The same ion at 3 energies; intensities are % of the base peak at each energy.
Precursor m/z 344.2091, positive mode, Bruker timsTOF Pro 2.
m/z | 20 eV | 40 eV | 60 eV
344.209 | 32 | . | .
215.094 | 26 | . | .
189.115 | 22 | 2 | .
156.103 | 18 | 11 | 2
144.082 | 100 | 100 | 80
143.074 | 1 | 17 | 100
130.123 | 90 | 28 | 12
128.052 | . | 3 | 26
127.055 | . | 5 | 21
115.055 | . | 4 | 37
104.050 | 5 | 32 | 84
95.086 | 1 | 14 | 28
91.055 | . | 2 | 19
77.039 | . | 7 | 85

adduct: [M+H]+
formula: C18H25N5O2
smiles: CCC1(CO)CCCN1C(=O)NC(C)c1cn(-c2ccccc2)nn1
name: 2-ethyl-2-(hydroxymethyl)-N-[1-(1-phenyl-1H-1,2,3-triazol-4-yl)ethyl]pyrrolidine-1-carboxamide
